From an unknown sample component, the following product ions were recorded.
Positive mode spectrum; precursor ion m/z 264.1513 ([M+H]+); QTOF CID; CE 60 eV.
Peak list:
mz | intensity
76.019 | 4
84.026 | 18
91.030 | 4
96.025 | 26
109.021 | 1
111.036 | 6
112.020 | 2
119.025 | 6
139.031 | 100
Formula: C14H18FN3O
Smiles: O=C(Nc1cncc(F)c1)N1CC2(CCCCC2)C1
Name: N-(5-fluoropyridin-3-yl)-2-azaspiro[3.5]nonane-2-carboxamide
